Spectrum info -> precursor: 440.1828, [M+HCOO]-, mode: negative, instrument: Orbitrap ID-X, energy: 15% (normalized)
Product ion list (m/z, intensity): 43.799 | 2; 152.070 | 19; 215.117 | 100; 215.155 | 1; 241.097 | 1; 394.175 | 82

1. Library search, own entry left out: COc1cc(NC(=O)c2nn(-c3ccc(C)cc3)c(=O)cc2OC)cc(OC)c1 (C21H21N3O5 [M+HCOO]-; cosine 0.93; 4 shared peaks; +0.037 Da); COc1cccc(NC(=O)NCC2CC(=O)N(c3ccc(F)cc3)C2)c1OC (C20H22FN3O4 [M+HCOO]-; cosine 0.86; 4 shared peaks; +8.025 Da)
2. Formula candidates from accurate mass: C22H25N3O4 (+0.2 ppm), C23H26FN3S (+3.7 ppm), C11H27F2N5O8 (+4.6 ppm); 43 CHNOPSFCl formulas within 5 ppm
3. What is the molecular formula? C22H25N3O4
4. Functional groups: amide; methoxy; urea; benzene ring
5. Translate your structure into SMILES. COc1cc(NC(=O)Nc2ccc3c(c2)CCCN3C(=O)C2CC2)cc(OC)c1
